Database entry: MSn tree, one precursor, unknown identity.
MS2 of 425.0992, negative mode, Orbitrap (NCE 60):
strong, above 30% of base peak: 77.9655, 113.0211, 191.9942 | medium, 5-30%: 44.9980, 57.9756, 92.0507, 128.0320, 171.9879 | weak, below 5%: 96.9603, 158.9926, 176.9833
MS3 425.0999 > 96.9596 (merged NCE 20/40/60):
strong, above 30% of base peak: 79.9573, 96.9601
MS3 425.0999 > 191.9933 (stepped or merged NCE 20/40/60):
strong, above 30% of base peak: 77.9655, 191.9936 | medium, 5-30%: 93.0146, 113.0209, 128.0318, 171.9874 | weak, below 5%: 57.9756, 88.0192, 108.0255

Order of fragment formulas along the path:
C19H19F2N2O5S- -(C13H15NO3)-> C6H4F2NO2S-
Adduct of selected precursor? [M+HCOO]-
Formula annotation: C18H18F2N2O3S
Putative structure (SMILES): O=C(Nc1ccccc1)C1CCN(S(=O)(=O)c2cccc(F)c2F)CC1
